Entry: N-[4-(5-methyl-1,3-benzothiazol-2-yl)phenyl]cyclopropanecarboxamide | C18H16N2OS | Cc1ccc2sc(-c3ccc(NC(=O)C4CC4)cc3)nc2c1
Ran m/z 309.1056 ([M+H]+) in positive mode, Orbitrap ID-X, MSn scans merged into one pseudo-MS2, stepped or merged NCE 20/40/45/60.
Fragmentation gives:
44.979 27
69.033 6 C4H5O+
79.054 16 C6H7+
118.052 6
123.026 27
124.021 3
214.068 2
226.056 6 C13H10N2S+
239.064 8 C14H11N2S+
240.072 2 C14H12N2S+
241.079 100 C14H13N2S+
242.063 37
267.059 7 C15H11N2OS+
281.111 5 C17H17N2S+
309.105 86 C18H17N2OS+
